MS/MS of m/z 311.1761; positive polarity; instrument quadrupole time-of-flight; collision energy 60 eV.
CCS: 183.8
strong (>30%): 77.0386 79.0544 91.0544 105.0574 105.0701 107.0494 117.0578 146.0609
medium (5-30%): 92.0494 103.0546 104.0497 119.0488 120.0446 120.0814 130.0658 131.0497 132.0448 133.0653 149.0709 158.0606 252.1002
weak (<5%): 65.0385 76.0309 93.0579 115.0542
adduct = [M+H]+
formula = C19H22N2O2
smiles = CC(C)NC(=O)c1ccc(NCC2Cc3ccccc3O2)cc1
